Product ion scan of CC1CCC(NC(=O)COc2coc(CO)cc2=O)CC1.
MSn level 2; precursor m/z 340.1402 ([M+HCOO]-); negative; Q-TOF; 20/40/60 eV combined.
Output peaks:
MZ, Relative intensity [%], Ion
95.0134, 4, C5H3O2-
111.0088, 4, C5H3O3-
123.0084, 9, C6H3O3-
127.0403, 4, C6H7O3-
140.0114, 18, C6H4O4-
141.0194, 9, C6H5O4-
155.0346, 3, C7H7O4-
222.1137, 5, C12H16NO3-
236.1281, 4, C13H18NO3-
248.1295, 4, C14H18NO3-
294.1341, 100, C15H20NO5-
CCS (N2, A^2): 265.1
